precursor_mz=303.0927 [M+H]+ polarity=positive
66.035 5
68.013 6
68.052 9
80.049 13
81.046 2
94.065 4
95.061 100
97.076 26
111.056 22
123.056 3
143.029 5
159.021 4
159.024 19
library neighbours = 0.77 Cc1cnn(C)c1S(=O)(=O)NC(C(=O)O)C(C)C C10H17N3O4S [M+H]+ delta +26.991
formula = C11H15FN4O3S
precursor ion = C11H16FN4O3S+
smiles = Cc1c(S(=O)(=O)Nc2cc(C(C)(C)F)on2)cnn1C
instrument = Bruker timsTOF Pro 2
collision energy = 60 eV
ccs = 168.0
